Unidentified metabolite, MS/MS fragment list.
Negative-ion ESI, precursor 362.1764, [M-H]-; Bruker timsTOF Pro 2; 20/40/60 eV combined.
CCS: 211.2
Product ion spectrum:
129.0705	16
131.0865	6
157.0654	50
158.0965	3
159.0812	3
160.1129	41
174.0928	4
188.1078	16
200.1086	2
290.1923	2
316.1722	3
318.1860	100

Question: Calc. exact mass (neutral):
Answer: 363.1834
Question: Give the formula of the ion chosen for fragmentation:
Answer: C23H24NO3-
Question: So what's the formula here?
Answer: C23H25NO3
Question: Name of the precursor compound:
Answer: 1-[2-(2-methylphenyl)cyclopropanecarbonyl]-4-phenylpiperidine-4-carboxylic acid
Question: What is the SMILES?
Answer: Cc1ccccc1C1CC1C(=O)N1CCC(C(=O)O)(c2ccccc2)CC1
